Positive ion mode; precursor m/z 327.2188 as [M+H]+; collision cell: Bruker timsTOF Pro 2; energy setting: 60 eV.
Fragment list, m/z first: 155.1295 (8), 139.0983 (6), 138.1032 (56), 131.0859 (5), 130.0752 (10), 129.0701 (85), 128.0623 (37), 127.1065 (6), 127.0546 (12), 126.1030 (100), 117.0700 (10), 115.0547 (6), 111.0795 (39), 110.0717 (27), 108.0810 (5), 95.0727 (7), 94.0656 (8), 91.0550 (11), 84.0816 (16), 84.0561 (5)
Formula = C19H26N4O
Smiles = CC(C)c1nnc(CNC(=O)CC2CCc3ccccc3C2)n1C
